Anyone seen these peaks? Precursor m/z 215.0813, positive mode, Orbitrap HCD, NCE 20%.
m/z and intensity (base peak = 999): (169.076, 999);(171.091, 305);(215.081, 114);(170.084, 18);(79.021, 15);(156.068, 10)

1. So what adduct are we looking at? [M+H]+
2. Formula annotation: C12H10N2O2
3. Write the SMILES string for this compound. O=C(O)c1nc2ccccc2nc1C1CC1
